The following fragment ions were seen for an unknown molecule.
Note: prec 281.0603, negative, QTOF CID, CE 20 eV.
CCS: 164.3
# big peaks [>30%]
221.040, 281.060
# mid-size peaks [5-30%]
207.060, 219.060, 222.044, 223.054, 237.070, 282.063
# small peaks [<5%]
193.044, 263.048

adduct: [M-H]-
neutral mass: 282.0674
fragments: 237.070 C11H13N2O2S-; 223.054 C10H11N2O2S-; 221.040 C10H9N2O2S-; 219.060 C11H11N2OS-; 207.060 C10H11N2OS-; 193.044 C9H9N2OS-
neutral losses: CO2 (carbon dioxide) to 237.070; C2H4O2 (acetic acid) to 221.040
formula: C12H14N2O4S
smiles: CCc1c(C)sc2[nH]c(COCC(=O)O)nc(=O)c12
